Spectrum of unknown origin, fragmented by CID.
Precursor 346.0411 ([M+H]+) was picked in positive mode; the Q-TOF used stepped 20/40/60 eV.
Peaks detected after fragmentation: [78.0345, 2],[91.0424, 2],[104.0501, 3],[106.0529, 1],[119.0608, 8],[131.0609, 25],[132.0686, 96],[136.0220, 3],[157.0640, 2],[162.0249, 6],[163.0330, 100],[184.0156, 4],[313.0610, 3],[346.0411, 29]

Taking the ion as [M+H]+, the neutral mass is 346.0411 - 1.0073 = 345.0338 Da.
Considering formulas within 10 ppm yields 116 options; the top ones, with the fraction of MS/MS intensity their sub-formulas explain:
C16H12ClN3O2S -0.2 ppm, 100%
C9H12ClN9S2 -2.1 ppm, 100%
C11H13Cl2N7S +2.3 ppm, 100%
C12H10F3N5S2 +2.5 ppm, 100%
Explained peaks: C12H10F3N5S2 ties C9H12ClN9S2. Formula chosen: C12H10F3N5S2 (+2.5 ppm, RDBE 9).
Formulas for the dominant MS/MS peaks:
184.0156 C4H5F3N3S+, loss of C8H6N2S
163.0330 C8H7N2S+, loss of C4H4F3N3S
131.0609 C8H7N2+, loss of C4H4F3N3S2
119.0608 C7H7N2+, loss of C5H4F3N3S2
Observed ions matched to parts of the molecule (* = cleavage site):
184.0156 *c1nnc(NCC(F)(F)F)s1
163.0330 *SCc1cccc2nccn12
131.0609 *Cc1cccc2nccn12
119.0608 *c1cccc2nccn12
Result: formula C12H10F3N5S2, SMILES FC(F)(F)CNc1nnc(SCc2cccc3nccn23)s1
